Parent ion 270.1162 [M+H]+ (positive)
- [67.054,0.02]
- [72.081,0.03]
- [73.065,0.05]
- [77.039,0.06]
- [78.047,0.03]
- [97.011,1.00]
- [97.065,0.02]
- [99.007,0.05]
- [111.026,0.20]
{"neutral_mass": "269.1086", "formula": "C13H19NO3S", "fragments": "111.026 C6H7S+; 97.011 C5H5S+; 78.047 C6H6+; 77.039 C6H5+; 73.065 C4H9O+; 72.081 C4H10N+", "smiles": "CCC(C)(CC(=O)O)NC(=O)CCc1ccsc1", "instrument": "Bruker timsTOF Pro 2", "collision_energy": "60 eV", "ccs": "156.7"}
